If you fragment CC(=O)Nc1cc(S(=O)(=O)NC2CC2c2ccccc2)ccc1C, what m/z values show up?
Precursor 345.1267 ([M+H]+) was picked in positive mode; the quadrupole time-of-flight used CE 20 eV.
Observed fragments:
{"mz": [212.044, 212.039, 196.045, 154.085, 148.077, 133.089, 132.082, 126.091],
 "rel": [0.18, 0.18, 0.18, 0.20, 0.20, 1.00, 0.67, 0.34],
 "ann": ["", "C9H10NO3S+", "C9H10NO2S+", "", "C9H10NO+", "C9H11N+", "C9H10N+", ""]}
